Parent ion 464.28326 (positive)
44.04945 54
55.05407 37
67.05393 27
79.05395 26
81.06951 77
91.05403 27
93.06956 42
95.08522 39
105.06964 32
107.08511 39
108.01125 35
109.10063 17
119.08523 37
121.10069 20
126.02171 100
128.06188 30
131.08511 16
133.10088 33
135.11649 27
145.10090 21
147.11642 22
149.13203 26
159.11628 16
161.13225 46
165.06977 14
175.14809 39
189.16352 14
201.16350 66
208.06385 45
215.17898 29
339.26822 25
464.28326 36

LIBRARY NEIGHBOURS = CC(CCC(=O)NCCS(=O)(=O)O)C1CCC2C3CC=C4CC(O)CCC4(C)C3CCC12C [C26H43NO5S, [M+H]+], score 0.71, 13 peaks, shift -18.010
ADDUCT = [M+H-2H2O]+
CANDIDATE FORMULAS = C26H45NO6S (+0.7 ppm), C27H41N5O2S (-2.0 ppm), C21H40F3N5O5 (-2.1 ppm); 51 CHNOPSFCl formulas within 5 ppm
FORMULA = C26H45NO6S
NP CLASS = Terpenoids > Steroids > Cholane steroids
SMILES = CC(CCC(=O)NCCS(=O)(=O)O)C1CCC2C3CCC4CC(O)CCC4(C)C3CC(O)C12C
NAME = Taurodeoxycholic acid
INSTRUMENT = Orbitrap ID-X, MSn scans merged into one pseudo-MS2
COLLISION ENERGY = NCE 20/30/40/60 merged
